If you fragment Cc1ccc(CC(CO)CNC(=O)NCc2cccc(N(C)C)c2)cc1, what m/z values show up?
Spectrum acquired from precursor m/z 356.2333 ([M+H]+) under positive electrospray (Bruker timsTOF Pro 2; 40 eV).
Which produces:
peak_mz & rel. int. & annotation \\
91.0545 & 0.05 & C7H7+ \\
93.0702 & 0.04 & C7H9+ \\
105.0701 & 1.00 & C8H9+ \\
117.0701 & 0.05 & C9H9+ \\
119.0729 & 0.03 & C8H9N+ \\
130.0781 & 0.06 & C10H10+ \\
134.0968 & 0.63 & C9H12N+ \\
143.0860 & 0.03 & C11H11+ \\
145.1015 & 0.72 & C11H13+ \\
162.0792 & 0.05 & C9H10N2O+ \\
177.1030 & 0.12 & C10H13N2O+ \\
180.1389 & 0.22 & C11H18NO+ \\
